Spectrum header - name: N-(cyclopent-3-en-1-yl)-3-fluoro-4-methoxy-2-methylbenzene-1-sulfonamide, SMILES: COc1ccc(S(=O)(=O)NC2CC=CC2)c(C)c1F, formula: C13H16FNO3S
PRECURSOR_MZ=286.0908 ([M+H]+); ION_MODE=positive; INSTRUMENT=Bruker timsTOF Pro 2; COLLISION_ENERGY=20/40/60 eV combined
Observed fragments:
strong (>30%): 96.0374 [C6H5F+] 109.0453 [C7H6F+] 139.0559 [C8H8FO+] 155.0507 203.0176 [C8H8FO3S+]
medium (5-30%): 77.0389 [C6H5+] 83.0294 91.0546 [C7H7+] 95.0294 [C6H4F+] 105.0336 [C7H5O+] 124.0323 [C7H5FO+] 167.0623 220.0441 [C8H11FNO3S+]
weak (<5%): 70.0215 89.0388 [C7H5+] 123.0245 [C7H4FO+]
